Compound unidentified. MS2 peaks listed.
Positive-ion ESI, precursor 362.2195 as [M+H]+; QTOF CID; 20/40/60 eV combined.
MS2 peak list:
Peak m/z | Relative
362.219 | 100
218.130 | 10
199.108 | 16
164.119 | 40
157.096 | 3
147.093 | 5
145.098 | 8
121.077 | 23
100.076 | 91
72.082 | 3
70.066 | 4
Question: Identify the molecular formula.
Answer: C18H27N5O3
Question: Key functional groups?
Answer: amide; tertiary amine; aniline nitrogen; pyridine; piperazine; morpholine
Question: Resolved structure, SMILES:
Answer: CN1CCOC(C(=O)NCCC(=O)N2CCN(c3ccccn3)CC2)C1
